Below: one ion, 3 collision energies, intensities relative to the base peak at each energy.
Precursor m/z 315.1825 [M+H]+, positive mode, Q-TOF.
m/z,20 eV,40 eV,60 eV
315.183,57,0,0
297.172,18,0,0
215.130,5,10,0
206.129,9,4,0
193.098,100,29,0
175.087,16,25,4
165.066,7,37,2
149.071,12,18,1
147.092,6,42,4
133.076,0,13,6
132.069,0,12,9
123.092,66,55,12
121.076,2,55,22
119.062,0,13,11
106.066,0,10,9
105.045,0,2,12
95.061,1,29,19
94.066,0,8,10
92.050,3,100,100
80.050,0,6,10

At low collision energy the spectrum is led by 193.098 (C10H13N2O2+); at high energy, 92.050 (C6H6N+) takes over.
- What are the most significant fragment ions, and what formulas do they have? 297.172 C17H21N4O+; 193.098 C10H13N2O2+; 175.087 C10H11N2O+; 165.066 C8H9N2O2+; 149.071 C8H9N2O+; 147.092 C9H11N2+; 133.076 C8H9N2+; 132.069 C8H8N2+
- MolecularFormula: C17H22N4O2
- Can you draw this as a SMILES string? n1ccc(C2OCCCC2C(=O)N(C)c2ncccc2C)n1C
